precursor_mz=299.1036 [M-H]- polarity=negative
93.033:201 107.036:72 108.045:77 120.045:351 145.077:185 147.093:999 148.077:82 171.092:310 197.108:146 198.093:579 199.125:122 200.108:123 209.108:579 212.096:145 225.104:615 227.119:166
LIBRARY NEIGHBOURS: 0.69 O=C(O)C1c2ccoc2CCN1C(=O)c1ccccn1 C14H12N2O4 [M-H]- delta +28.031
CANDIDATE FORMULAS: C16H16N2O4 (-0.4 ppm), C10H17N6O3P (+3.0 ppm), C9H22ClN4O3P (-3.1 ppm); 44 CHNOPSFCl formulas within 10 ppm
FORMULA: C16H16N2O4
FRAGMENTS: 225.104 C14H13N2O-, 209.108 C14H13N2-, 171.092 C11H11N2-, 147.093 C9H11N2-, 120.045 C7H6NO-
SMILES: Cc1cnc(C(=O)N2CCc3occc3C2C(=O)O)cc1C
NAME: 5-(4,5-dimethylpyridine-2-carbonyl)-4H,5H,6H,7H-furo[3,2-c]pyridine-4-carboxylic acid
INSTRUMENT: Bruker timsTOF Pro 2
COLLISION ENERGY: 40 eV
CCS: 173.4
